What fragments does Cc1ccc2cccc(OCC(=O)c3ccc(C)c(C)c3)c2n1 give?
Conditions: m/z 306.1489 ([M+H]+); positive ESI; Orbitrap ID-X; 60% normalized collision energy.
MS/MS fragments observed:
159.0675, 100; 131.0726, 25; 119.0852, 17; 172.0755, 5; 91.0539, 3; 133.0645, 3; 160.0753, 2; 130.0649, 2
